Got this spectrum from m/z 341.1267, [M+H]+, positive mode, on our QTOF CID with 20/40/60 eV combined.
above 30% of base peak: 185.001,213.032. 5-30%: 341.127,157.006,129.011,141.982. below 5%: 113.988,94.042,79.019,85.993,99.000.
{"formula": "C16H21ClN2O4", "groups": "amide; methoxy; benzene ring; pyrrolidine; aryl chloride", "smiles": "CCOc1c(Cl)cc(C(=O)N2CC(C)C(C(N)=O)C2)cc1OC"}
